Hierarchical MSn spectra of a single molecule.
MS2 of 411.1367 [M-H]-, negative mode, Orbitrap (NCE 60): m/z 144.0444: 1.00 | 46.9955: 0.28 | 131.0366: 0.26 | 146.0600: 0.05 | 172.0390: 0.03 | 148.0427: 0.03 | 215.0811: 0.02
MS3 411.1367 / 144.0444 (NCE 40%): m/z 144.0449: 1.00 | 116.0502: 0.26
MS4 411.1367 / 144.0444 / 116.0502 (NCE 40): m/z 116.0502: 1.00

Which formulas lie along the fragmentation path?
C22H23N2O4S-, minus C13H17NO3S gives C9H6NO-, minus CO gives C8H6N-
Formula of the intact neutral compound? C22H24N2O4S. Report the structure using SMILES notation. CSCCC(NC(=O)Cn1ccc2cc(OCc3ccccc3)ccc21)C(=O)O.
